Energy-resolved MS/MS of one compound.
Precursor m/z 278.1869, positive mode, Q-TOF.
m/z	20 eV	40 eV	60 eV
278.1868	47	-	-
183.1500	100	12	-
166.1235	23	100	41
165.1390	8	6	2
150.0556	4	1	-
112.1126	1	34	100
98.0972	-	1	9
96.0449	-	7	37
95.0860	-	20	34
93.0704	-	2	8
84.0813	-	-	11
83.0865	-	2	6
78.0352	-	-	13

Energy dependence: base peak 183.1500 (C10H19N2O+) at low CE -> 112.1126 (C7H14N+) at high CE.
adduct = [M+H]+
formula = C15H23N3O2
smiles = NCC1C(C)CCCN1C(=O)CCn1ccccc1=O
